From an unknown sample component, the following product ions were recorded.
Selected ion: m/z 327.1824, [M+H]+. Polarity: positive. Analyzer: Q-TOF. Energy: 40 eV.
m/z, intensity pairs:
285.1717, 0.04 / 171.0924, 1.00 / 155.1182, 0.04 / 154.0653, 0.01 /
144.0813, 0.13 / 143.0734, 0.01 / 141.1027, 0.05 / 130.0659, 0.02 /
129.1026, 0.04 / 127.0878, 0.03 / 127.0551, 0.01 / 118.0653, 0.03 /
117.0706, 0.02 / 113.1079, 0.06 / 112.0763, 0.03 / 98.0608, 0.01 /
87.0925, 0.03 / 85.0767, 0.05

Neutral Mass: 326.1743
Precursor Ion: C18H23N4O2+
Fragments: 285.1717 C16H21N4O+; 171.0924 C11H11N2+; 155.1182 C8H15N2O+; 141.1027 C7H13N2O+; 129.1026 C6H13N2O+; 113.1079 C6H13N2+; 112.0763 C6H10NO+; 85.0767 C4H9N2+
Neutral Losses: C2H2O (ketene) to 285.1717
Formula: C18H22N4O2
Rdbe: 10
Groups: amide, benzene ring, piperazine, pyrazole
Smiles: CC(=O)N1CCN(C(=O)C(C)n2cc(-c3ccccc3)cn2)CC1
